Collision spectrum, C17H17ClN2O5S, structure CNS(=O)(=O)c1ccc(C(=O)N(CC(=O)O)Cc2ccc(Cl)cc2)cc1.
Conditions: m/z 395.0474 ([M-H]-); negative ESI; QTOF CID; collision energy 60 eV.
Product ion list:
mz,intensity,formula
93.9970,100,CH4NO2S-
104.0523,4,
106.0417,4,
106.0667,12,C7H8N-
131.0644,6,
133.0773,26,
134.0584,6,
139.9945,37,
148.0408,16,C8H6NO2-
154.0089,16,
170.0280,49,C7H8NO2S-
197.0383,7,C8H9N2O2S-
Collision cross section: 195.9
